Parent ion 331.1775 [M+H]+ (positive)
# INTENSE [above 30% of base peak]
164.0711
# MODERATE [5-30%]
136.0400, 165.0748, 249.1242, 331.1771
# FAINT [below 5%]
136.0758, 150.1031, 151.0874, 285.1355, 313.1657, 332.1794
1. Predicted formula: C17H22N4O3
2. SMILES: CCOc1nc(C)ccc1C(=O)NC1CCOC1c1ccnn1C
3. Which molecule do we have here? 2-ethoxy-6-methyl-N-[(2S,3S)-2-(1-methyl-1H-pyrazol-5-yl)oxolan-3-yl]pyridine-3-carboxamide
4. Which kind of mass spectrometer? Bruker timsTOF Pro 2
5. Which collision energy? 20 eV
6. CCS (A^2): 181.5
